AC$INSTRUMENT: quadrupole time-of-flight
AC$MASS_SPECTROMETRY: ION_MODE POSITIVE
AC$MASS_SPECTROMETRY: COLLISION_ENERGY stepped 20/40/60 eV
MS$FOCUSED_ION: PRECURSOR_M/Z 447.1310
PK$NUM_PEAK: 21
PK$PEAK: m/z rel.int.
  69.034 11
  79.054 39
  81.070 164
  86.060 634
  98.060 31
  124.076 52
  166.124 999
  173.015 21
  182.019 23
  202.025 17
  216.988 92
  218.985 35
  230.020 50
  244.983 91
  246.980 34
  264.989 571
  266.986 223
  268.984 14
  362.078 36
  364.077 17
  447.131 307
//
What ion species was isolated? [M+H]+
Monoisotopic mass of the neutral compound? 446.1231
Which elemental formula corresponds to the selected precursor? C23H25ClFN2O2S+
Which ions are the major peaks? 264.989 C13H7ClFOS+, 244.983 C13H6ClOS+, 86.060 C4H8NO+, 81.070 C6H9+, 79.054 C6H7+
Note: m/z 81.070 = C6H9+
Neutral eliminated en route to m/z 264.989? C10H18N2O
What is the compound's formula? C23H24ClFN2O2S
What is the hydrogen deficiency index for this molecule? 12
Functional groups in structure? amide, lactam, benzene ring, aryl fluoride, aryl chloride
Canonical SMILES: O=C(NC1CCC(N2CCCC2=O)CC1)c1c(F)cccc1Sc1ccc(Cl)cc1
